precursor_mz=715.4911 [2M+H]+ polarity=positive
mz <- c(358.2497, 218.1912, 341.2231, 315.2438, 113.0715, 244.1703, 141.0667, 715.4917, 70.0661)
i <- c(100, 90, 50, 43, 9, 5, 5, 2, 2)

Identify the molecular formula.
C21H31N3O2
Major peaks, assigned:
358.2497 C21H32N3O2+; 341.2231 C21H29N2O2+; 315.2438 C20H31N2O+; 218.1912 C15H24N+; 113.0715 C5H9N2O+
What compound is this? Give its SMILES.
c1cc(C(C)(C)C)ccc1C1CCN(C(=O)C2CCCN2C(N)=O)CC1
Which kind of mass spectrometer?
Bruker timsTOF Pro 2
Energy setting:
stepped 20/40/60 eV
CCS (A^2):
268.1
